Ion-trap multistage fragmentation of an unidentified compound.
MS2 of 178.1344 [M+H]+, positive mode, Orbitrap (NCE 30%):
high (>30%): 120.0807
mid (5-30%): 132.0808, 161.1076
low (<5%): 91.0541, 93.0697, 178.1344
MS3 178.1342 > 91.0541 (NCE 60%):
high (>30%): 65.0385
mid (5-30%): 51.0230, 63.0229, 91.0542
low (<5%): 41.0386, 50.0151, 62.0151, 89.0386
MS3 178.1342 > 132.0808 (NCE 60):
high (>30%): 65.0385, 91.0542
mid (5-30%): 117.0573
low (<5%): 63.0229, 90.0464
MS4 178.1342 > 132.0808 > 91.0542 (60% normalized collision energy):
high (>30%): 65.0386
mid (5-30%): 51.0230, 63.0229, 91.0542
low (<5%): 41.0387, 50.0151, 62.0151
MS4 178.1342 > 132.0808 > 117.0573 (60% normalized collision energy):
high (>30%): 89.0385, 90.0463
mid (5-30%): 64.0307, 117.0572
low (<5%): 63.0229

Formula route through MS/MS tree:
C10H16N3+ -(C3H9N3)-> C7H7+
C10H16N3+ -(CH6N2)-> C9H10N+ -(C2H3N)-> C7H7+
C10H16N3+ -(CH6N2)-> C9H10N+ -(CH3)-> C8H7N+
{"formula": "C10H15N3", "class": "Benzenoids > Benzene and substituted derivatives > Phenylmethylamines", "smiles": "CC(N)=NCc1cccc(CN)c1"}
